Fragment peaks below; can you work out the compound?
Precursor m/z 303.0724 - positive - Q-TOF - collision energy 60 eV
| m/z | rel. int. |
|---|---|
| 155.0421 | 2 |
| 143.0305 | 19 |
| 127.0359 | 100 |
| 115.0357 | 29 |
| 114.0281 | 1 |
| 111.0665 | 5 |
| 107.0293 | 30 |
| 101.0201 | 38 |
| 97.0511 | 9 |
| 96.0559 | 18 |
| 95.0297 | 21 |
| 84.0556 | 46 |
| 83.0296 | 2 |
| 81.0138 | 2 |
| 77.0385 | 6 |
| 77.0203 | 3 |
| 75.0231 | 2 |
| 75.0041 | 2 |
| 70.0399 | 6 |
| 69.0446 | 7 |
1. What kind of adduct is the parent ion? [M+H]+
2. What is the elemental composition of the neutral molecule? C11H12F2N4O2S
3. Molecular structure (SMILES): Cc1cc(S(=O)(=O)NCc2nncn2C)c(F)cc1F
